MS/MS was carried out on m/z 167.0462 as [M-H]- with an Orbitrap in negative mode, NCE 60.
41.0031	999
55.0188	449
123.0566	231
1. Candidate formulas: C7H8N2O3 (-0.1 ppm), C5H10F2N2S (+1.2 ppm)
2. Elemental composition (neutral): C7H8N2O3
3. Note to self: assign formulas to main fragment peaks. 123.0566 C6H7N2O-
4. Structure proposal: Cc1n[nH]c(=O)c(C(=O)O)c1C
